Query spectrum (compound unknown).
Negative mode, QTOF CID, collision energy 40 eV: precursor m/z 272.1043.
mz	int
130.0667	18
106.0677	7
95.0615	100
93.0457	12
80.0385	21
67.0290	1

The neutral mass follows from [M-H]- as 272.1043 + 1.0073 = 273.1116 Da.
Formula: C14H15N3O3, +0.9 ppm, RDBE 9 (one of 25 candidates at 10 ppm).
My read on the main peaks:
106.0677 C7H8N-, loss of C7H6N2O3
95.0615 C5H7N2-, loss of C9H7NO3
93.0457 C5H5N2-, loss of C9H9NO3
80.0385 C4H4N2-, loss of C10H10NO3
The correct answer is 5-(5-ethyl-1H-pyrazole-3-amido)-2-methylbenzoic acid, C14H15N3O3, SMILES CCc1cc(C(=O)Nc2ccc(C)c(C(=O)O)c2)n[nH]1.
